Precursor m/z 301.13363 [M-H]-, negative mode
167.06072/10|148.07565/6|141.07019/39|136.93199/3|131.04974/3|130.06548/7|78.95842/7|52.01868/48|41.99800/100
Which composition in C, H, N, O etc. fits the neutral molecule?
C20H18N2O
Structural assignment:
c1cc(C=NNC(=O)CCc2ccccc2)c2ccccc2c1
MS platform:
Orbitrap ID-X
Which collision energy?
NCE 60
